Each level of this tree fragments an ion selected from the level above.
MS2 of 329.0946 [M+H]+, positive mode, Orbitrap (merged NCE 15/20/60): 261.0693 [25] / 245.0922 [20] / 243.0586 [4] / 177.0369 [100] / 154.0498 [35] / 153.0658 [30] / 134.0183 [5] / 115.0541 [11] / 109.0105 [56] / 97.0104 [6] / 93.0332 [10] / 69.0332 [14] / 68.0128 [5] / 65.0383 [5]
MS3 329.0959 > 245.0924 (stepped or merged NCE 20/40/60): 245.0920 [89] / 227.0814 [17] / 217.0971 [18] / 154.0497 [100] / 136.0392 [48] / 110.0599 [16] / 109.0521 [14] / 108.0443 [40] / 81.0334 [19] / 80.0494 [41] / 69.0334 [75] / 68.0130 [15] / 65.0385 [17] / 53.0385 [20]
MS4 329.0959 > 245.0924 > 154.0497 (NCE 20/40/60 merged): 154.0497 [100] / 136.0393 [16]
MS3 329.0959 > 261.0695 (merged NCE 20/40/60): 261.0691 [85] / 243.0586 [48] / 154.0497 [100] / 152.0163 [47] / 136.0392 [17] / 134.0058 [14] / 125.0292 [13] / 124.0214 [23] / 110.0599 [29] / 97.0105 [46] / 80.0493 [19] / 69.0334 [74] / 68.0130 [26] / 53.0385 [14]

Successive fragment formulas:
C17H17N2O3S+ -(C4H4S)-> C13H13N2O3+
C17H17N2O3S+ -(C4H4O)-> C13H13N2O2S+
{"formula": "C17H16N2O3S", "smiles": "O=C(NCC(c1ccco1)c1cccs1)c1cc(C2CC2)on1"}
